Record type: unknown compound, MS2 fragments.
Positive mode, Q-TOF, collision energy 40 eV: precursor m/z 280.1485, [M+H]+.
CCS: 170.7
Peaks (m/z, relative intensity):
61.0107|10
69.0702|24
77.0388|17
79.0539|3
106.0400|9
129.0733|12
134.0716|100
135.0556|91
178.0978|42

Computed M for [M+H]+: 280.1485 - 1.0073 = 279.1412
The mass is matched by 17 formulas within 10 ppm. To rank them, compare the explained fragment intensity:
C14H21N3OS +2.5 ppm, 100%
C12H26NO2PS -3.5 ppm, 95%
C13H26ClNOS -4.1 ppm, 94%
C14H21N3OS accounts for the largest share of fragment intensity and is selected (+2.5 ppm, RDBE 6).
Diagnostic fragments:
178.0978 C9H12N3O+, loss of C5H10S
135.0556 C7H7N2O+, loss of C7H15NS
134.0716 C7H8N3+, loss of C7H14OS
129.0733 C7H13S+, loss of C7H9N3O
106.0400 C5H4N3+, loss of C9H18OS
69.0702 C5H9+, loss of C9H13N3OS
61.0107 C2H5S+, loss of C12H17N3O
What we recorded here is N-[2-(cyclopentylsulfanyl)ethyl]-5-cyclopropyl-1H-pyrazole-3-carboxamide, with formula C14H21N3OS and SMILES C1CCCC1SCCNC(=O)c1cc(C2CC2)[nH]n1.
Positional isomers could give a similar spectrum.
